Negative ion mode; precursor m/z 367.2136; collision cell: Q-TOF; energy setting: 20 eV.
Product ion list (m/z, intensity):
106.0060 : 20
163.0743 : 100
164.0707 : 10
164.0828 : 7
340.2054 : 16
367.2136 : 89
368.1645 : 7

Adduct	[M-H]-
Formula	C21H28N4O2
Smiles	Cc1ccc(C(CNc2oc(CC(C)C)nc2C#N)N2CCOCC2)cc1
